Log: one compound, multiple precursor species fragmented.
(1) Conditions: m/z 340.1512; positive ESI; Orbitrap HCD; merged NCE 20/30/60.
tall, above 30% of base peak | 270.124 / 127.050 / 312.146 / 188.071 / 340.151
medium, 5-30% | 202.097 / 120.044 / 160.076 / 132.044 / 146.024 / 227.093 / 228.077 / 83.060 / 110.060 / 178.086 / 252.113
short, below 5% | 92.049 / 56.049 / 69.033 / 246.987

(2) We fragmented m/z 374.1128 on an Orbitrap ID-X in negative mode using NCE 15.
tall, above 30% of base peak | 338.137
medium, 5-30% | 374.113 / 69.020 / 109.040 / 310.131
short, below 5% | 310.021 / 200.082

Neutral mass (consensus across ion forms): 339.1439 from 340.1512 as [M+H]+; 339.1434 from 374.1128 as [M+Cl]-
1. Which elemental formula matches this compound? C16H17N7O2
2. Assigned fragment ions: from the [M+Cl]- precursor, 338.137 C16H16N7O2-; 109.040 C5H5N2O-; 69.020 CHN4-
3. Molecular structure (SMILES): Cn1ccnc1C(=O)c1cccc(NC(=O)CCCn2cnnn2)c1
